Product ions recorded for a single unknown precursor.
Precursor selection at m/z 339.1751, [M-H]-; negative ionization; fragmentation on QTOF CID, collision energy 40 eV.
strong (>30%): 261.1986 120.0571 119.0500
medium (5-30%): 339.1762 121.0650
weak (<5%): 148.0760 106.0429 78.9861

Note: [M-H]- assumed; M = 339.1751 + 1.0073 = 340.1824 Da.
Against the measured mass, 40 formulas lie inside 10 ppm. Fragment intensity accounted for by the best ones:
C17H28N2O3S +0.9 ppm, 100%
C13H27F2N4O2P -4.7 ppm, 71%
C12H26F2N6OS -9.7 ppm, 69%
Fragment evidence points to C17H28N2O3S; deviation +0.9 ppm, 5 rings plus double bonds.
Observed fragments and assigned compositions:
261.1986 C16H25N2O-, loss of CH2O2S
121.0650 C8H9O-, loss of C9H18N2O2S
120.0571 C8H8O-, loss of C9H19N2O2S
119.0500 C8H7O-, loss of C9H20N2O2S
78.9861 CH3O2S-, loss of C16H24N2O
Identified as N(CC)(CC1CCCN(S(C)(=O)=O)C1)C(C)c1cccc(O)c1 (molecular formula C17H28N2O3S).
